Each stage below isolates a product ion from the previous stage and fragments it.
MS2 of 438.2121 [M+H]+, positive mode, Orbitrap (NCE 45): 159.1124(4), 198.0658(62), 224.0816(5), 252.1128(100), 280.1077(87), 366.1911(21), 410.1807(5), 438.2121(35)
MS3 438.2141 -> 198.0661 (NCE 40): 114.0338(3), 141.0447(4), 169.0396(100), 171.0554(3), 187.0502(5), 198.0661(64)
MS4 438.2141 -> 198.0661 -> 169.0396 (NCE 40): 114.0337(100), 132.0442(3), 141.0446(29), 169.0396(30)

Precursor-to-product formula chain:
C23H28N5O4+ -(C12H20N2O3)-> C11H8N3O+ -(CH3N)-> C10H5N2O+
{"formula": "C23H27N5O4", "smiles": "CCOC(=O)N1CCN(C(=O)C2CCN(c3ncnc4c3oc3ccccc34)CC2)CC1"}
